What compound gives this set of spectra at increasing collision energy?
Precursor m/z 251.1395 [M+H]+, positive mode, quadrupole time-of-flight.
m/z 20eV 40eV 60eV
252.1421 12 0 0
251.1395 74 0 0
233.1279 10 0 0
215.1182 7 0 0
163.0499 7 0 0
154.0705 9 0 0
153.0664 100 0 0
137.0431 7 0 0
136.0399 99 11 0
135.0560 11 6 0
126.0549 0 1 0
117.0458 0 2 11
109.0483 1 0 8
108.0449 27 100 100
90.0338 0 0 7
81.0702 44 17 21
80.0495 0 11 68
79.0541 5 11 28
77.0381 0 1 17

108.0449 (C6H6NO+) becomes the base peak at high energy, while 153.0664 (C7H9N2O2+) holds that role at low energy.
1. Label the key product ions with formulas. 153.0664 C7H9N2O2+; 136.0399 C7H6NO2+; 135.0560 C7H7N2O+; 117.0458 C7H5N2+; 108.0449 C6H6NO+; 81.0702 C6H9+; 80.0495 C5H6N+; 79.0541 C6H7+
2. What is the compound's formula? C13H18N2O3
3. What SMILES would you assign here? Cc1cc(O)nc(C(=O)NC2CC(O)C2(C)C)c1
